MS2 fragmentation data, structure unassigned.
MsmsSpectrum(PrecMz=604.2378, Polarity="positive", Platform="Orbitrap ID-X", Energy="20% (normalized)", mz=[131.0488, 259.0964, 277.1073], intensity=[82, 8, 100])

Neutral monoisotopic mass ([M+NH4]+): 604.2378 - 18.0338 = 586.2040 Da
Mass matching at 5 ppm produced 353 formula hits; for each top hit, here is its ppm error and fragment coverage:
C35H36ClO4P 0.0 ppm, 100%
C24H35N4O11P 0.0 ppm, 100%
C27H26N10O6 +0.5 ppm, 100%
C30H34O12 -1.8 ppm, 100%
Rather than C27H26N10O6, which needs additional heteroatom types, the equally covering C30H34O12 is selected (-1.8 ppm, RDBE 14).
Observed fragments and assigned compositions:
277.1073 C15H17O5+, loss of C15H21NO7
259.0964 C15H15O4+, loss of C15H23NO8
131.0488 C9H7O+, loss of C21H31NO11
The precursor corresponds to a C30H34O12 species with structure CC1OC(OCC2OC(OC(=O)C=Cc3ccccc3)C(O)C(O)C2O)C(O)C(OC(=O)C=Cc2ccccc2)C1O.
What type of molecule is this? Cinnamic acids and derivatives / Cinnamic acid esters
